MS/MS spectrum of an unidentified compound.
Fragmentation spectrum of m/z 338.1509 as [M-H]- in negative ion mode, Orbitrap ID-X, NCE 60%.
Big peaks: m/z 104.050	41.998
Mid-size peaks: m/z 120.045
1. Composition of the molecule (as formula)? C19H21N3O3
2. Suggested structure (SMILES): O=C(NC(Cc1cccnc1)C(=O)NC1CCOC1)c1ccccc1
